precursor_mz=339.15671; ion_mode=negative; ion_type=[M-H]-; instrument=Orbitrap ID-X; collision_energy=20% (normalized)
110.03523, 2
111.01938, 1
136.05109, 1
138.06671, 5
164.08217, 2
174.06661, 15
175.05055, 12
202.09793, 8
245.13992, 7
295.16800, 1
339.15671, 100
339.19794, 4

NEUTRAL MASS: 340.1648
FORMULA: C17H20N6O2
RDBE: 11
SMILES: CCN(CCNC(=O)c1ccn[nH]1)C(=O)c1cc(C)cc2cn[nH]c12
